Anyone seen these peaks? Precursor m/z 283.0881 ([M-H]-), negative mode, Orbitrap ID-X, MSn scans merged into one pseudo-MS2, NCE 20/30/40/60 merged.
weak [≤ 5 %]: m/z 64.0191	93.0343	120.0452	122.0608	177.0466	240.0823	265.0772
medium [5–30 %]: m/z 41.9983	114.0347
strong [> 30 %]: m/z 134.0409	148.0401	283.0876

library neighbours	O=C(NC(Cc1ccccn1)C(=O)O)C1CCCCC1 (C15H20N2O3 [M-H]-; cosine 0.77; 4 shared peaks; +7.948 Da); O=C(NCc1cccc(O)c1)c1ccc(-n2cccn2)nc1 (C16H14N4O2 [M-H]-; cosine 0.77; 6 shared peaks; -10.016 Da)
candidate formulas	C19H12N2O (+1.5 ppm), C16H13FN2O2 (-2.6 ppm), C11H16N4O3S (+3.7 ppm), C9H18F2N4S2 (+4.5 ppm); 18 CHNOPSFCl formulas within 5 ppm
formula	C16H13FN2O2
precursor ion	C16H12FN2O2-
fragments	148.0401 C8H6NO2-; 134.0409 C8H5FN-; 41.9983 CNO-
diagnostic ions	41.9983 = cyanate
smiles	O=C(NCc1cccc(O)c1)c1cc2cc(F)ccc2[nH]1
